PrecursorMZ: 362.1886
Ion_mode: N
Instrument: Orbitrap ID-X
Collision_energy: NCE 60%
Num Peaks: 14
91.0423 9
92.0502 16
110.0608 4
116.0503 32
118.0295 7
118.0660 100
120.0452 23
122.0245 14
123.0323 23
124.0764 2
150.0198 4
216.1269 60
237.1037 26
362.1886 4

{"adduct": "[M-H]-", "candidate_formulas": "C17H28F3N3S (+0.8 ppm), C20H30NO3P (-1.3 ppm), C22H25N3O2 (+3.3 ppm); 24 CHNOPSFCl formulas within 5 ppm", "formula": "C22H25N3O2", "fragments": "237.1037 C15H13N2O-; 216.1269 C13H16N2O-; 120.0452 C7H6NO-; 118.0660 C8H8N-; 116.0503 C8H6N-", "smiles": "O=C(CCC1CCNC1)Nc1ccc(C(=O)N2CCc3ccccc32)cc1"}
